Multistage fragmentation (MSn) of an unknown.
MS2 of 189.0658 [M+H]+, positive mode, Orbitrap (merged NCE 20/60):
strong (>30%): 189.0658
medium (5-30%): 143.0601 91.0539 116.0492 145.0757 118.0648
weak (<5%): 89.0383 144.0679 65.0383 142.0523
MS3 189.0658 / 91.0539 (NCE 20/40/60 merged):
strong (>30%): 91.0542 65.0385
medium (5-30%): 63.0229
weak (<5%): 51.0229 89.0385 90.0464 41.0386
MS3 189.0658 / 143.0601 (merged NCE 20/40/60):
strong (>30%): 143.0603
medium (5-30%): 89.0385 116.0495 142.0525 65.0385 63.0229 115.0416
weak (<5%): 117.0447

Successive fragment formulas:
C10H9N2O2+, minus CH2O2 gives C9H7N2+
Formula: C10H8N2O2. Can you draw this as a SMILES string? c1c(C(=O)O)c(C)cc2nccnc12.
